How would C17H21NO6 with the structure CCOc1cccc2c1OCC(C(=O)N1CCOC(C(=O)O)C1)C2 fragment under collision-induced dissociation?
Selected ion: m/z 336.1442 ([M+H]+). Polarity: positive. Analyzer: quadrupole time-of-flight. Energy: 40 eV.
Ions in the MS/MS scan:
mz:86.0603 int:455; mz:91.0540 int:45; mz:103.0548 int:414; mz:105.0694 int:30; mz:107.0492 int:40; mz:112.0398 int:30;
mz:121.0649 int:264; mz:123.0435 int:30; mz:130.0516 int:129; mz:131.0503 int:580; mz:132.0665 int:196; mz:133.0642 int:20;
mz:149.0607 int:1000; mz:151.0783 int:30; mz:177.0916 int:644; mz:178.1007 int:25
Ion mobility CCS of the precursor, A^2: 178.5
